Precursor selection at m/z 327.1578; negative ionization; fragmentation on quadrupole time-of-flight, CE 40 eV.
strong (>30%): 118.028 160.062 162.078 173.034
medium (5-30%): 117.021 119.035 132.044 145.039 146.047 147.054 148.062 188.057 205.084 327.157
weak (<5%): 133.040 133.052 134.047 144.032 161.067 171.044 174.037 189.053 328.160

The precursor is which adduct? [M-H]-
Anyone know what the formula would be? C16H20N6O2
Resolved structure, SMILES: Cc1cc(C(C)NC(=O)CN(C)c2ncnc3nc[nH]c23)c(C)o1
